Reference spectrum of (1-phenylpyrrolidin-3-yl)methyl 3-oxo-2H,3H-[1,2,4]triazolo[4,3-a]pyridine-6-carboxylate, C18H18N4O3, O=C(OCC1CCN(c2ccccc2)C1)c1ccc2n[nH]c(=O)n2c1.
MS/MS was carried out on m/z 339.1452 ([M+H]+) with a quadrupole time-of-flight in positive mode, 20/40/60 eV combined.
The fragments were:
[77.039,15]
[78.036,7]
[91.054,15]
[103.055,15]
[104.050,17]
[106.065,19]
[118.066,9]
[130.066,5]
[131.085,32]
[132.082,19]
[134.036,12]
[144.081,7]
[145.089,9]
[158.097,7]
[160.113,54]
[162.031,33]
[176.108,3]
[178.123,4]
[339.146,100]
CCS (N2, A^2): 182.8
